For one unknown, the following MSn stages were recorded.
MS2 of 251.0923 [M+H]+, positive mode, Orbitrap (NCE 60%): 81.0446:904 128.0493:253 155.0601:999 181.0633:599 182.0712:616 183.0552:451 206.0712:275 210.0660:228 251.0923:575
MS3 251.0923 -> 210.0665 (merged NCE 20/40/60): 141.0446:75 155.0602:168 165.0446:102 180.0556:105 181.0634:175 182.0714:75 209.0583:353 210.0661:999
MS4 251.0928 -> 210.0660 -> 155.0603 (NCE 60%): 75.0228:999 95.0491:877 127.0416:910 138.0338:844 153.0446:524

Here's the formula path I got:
C14H11N4O+ -(C2H3N)-> C12H8N3O+ -(C2HNO)-> C10H7N2+
{"formula": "C14H10N4O", "name": "Olprinone", "smiles": "Cc1[nH]c(=O)c(C#N)cc1-c1ccc2nccn2c1"}
